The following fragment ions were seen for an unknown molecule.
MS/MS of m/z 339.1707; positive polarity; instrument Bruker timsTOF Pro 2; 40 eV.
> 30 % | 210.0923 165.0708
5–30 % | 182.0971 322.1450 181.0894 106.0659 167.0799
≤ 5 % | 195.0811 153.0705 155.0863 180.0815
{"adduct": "[M+H]+", "formula": "C20H22N2O3", "smiles": "NCc1ccc(-c2cccc(C(=O)NC3CCC(C(=O)O)C3)c2)cc1"}
